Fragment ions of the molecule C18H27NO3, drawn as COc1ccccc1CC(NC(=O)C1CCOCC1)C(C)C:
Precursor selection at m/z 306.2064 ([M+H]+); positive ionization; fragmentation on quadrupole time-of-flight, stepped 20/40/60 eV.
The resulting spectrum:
mass = 85.0649 91.0544 93.0699 113.0601 121.0653 130.0868 194.1546 306.2070
Relative = 10 84 8 7 100 9 14 46
